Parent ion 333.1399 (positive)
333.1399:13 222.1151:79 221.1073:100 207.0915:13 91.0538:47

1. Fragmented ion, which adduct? [M+H]+
2. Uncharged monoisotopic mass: 332.1325
3. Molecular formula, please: C21H17FN2O
4. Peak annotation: 222.1151 C15H14N2+; 221.1073 C15H13N2+; 91.0538 C7H7+
5. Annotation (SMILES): C(Oc1ccc(F)cc1)c1nc2ccccc2n1Cc1ccccc1
6. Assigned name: 1-benzyl-2-[(4-fluorophenoxy)methyl]-1H-benzimidazole
7. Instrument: Orbitrap ID-X
8. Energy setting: NCE 30
